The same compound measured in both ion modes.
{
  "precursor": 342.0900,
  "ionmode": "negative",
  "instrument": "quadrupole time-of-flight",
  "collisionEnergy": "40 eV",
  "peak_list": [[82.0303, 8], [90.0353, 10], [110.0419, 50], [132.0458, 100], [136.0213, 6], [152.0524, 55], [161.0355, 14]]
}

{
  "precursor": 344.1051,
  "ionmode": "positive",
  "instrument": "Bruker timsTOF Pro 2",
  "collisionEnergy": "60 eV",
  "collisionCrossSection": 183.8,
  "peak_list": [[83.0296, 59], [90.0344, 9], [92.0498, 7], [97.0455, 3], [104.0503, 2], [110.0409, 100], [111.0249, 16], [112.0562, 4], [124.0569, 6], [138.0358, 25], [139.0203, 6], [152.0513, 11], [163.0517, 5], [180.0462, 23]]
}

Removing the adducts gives 343.0973 from 342.0900 as [M-H]-; 343.0978 from 344.1051 as [M+H]+.
Q: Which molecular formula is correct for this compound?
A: C17H14FN3O4
Q: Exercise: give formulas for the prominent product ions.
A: from the [M+H]+ precursor, 180.0462 C9H7FNO2+, 152.0513 C8H7FNO+, 138.0358 C7H5FNO+, 110.0409 C6H5FN+, 92.0498 C6H6N+
Q: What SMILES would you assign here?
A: CC(=O)Nc1ccc(F)c(C(=O)Nc2ccc3c(c2)oc(=O)n3C)c1
